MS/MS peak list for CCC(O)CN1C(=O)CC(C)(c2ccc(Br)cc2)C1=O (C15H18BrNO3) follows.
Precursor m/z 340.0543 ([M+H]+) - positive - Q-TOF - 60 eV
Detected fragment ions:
strong (>30%): 115.0539 116.0620 117.0705 168.9654 197.9920
medium (5-30%): 102.0465 103.0557 118.0796 129.0706 130.0785 180.9660 196.9947
